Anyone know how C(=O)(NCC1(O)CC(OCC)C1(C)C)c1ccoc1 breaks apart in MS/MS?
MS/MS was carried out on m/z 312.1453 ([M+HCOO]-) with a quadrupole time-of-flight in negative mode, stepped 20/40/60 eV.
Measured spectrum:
122.0231(24) (C6H4NO2-)|123.0318(91)|150.0196(65) (C7H4NO3-)|151.0274(253) (C7H5NO3-)|152.0727(32) (C8H10NO2-)
154.0858(32) (C8H12NO2-)|220.0972(880) (C12H14NO3-)|266.1406(1000) (C14H20NO4-)
Collision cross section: 174.9
